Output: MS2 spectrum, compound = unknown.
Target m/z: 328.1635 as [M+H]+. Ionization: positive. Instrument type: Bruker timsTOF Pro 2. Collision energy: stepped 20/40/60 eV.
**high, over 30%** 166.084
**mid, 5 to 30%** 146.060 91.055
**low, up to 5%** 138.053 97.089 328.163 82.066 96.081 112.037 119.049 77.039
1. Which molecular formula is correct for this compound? C16H20F3N3O
2. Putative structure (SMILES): COc1ccc(CNC2CCC(C(F)(F)F)N(C)C2)cc1C#N
